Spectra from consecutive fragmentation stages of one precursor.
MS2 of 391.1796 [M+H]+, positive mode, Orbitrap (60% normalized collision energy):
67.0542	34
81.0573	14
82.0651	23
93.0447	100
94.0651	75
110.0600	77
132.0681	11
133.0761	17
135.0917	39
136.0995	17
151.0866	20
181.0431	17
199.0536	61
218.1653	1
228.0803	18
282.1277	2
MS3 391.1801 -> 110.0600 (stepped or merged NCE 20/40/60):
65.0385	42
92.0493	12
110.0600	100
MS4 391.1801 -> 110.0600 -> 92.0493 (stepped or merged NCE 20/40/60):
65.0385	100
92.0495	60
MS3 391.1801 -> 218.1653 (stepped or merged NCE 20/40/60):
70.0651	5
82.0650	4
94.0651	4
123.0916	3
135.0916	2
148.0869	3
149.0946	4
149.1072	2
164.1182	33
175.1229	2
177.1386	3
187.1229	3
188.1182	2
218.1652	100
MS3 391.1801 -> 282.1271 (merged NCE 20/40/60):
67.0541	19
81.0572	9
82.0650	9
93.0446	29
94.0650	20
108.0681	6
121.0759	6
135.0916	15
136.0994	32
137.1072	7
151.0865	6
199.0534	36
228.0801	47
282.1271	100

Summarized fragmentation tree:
C19H27N4O3S+ -(C13H19N3O2S)-> C6H8NO+ -(H2O)-> C6H6N+
C19H27N4O3S+ -(C6H7NO)-> C13H20N3O2S+
{"formula": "C19H26N4O3S", "smiles": "n1cccc(C)c1OC1CCN(S(=O)(=O)c2c3c(nn2C)CCCC3)CC1"}
